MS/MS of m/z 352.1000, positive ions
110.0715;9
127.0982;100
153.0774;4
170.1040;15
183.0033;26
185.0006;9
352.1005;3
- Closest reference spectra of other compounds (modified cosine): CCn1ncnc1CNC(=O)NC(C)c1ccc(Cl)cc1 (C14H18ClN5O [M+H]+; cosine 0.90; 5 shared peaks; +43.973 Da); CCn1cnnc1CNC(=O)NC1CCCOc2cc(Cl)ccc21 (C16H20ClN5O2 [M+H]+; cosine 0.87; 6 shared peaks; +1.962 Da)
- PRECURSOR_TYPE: [M+H]+
- What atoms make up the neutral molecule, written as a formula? C15H18ClN5OS
- In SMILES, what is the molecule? CCc1nc(CNC(=O)NC2CCSc3ccc(Cl)cc32)n[nH]1
- Instrument: Bruker timsTOF Pro 2
- Energy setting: 20 eV
- CCS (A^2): 181.4
